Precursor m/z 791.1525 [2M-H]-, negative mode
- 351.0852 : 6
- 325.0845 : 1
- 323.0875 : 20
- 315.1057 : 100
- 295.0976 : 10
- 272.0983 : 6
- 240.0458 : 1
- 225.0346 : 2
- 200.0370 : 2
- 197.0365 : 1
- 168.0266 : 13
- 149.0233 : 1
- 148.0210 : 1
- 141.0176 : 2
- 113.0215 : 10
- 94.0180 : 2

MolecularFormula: C17H15ClF2N4O3
Product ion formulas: 168.0266 C8H4F2NO-
Index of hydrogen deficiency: 11
Any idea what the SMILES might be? O=C(NC(C(=O)O)c1cc(F)ccc1F)c1nc(N2CCCC2)ncc1Cl
Substance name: 2-{[5-chloro-2-(pyrrolidin-1-yl)pyrimidin-4-yl]formamido}-2-(2,5-difluorophenyl)acetic acid
Which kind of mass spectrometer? Bruker timsTOF Pro 2
Energy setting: 60 eV
Collision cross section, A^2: 259.6
